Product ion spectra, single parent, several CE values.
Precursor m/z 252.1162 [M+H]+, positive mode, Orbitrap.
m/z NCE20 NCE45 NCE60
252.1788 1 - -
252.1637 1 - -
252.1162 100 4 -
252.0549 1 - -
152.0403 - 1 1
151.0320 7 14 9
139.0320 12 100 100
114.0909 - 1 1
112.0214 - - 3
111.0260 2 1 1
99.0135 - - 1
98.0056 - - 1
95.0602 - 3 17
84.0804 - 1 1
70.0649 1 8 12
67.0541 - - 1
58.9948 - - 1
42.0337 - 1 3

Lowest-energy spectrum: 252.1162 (C12H18N3OS+) on top. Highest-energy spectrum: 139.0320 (C6H7N2S+) on top.
Q: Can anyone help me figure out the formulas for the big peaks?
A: 151.0320 C7H7N2S+, 139.0320 C6H7N2S+, 70.0649 C4H8N+
Q: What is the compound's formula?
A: C12H17N3OS
Q: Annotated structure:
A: Cc1nc2sccn2c1CNC1CCOCC1
Q: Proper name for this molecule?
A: N-({6-methylimidazo[2,1-b][1,3]thiazol-5-yl}methyl)oxan-4-amine
